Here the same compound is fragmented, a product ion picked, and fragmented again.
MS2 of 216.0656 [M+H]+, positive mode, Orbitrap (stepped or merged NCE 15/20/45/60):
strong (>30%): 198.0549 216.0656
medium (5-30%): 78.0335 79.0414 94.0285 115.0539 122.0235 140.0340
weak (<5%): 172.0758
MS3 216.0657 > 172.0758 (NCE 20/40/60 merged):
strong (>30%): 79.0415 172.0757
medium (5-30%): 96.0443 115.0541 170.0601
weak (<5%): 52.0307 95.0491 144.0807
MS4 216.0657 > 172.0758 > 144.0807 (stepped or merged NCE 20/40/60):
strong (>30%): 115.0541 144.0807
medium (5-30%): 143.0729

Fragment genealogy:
C12H10NO3+ -(CO2)-> C11H10NO+ -(CO)-> C10H10N+
Q: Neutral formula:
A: C12H9NO3
Q: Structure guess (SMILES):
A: O(c1ccccc1)c1cnccc1C(=O)O
